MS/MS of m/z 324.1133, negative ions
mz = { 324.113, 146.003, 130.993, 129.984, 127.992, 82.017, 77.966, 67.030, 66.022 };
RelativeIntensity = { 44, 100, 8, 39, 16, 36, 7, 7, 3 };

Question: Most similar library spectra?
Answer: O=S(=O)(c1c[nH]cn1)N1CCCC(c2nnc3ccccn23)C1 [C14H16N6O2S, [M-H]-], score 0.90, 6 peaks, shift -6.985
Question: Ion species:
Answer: [M-H]-
Question: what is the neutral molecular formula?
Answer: C13H19N5O3S
Question: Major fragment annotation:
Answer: 146.003 C3H4N3O2S-, 130.993 C3H3N2O2S-, 127.992 C3H2N3OS-, 77.966 NO2S-, 67.030 C3H3N2-, 66.022 C3H2N2-
Question: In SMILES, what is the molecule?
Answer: CCn1cc(C2OCCCC2NS(=O)(=O)c2ncc[nH]2)cn1
Question: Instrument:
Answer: Bruker timsTOF Pro 2
Question: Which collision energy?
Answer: 40 eV
Question: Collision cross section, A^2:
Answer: 181.8
